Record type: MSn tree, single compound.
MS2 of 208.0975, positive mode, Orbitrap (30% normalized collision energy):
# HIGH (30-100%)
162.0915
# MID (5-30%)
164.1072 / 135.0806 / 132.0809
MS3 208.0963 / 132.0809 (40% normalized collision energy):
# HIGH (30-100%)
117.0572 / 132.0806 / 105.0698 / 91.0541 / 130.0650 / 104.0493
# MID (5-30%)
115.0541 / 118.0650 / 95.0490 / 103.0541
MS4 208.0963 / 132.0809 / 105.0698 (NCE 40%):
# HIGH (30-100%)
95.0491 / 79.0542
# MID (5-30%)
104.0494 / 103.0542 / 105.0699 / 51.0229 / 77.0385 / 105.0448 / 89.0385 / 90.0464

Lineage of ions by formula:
C11H14NO3+, minus C2H4O3 gives C9H10N+, minus CHN gives C8H9+
{"adduct": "[M+H]+", "formula": "C11H13NO3", "smiles": "COc1cccc2c1CCNC2C(=O)O"}
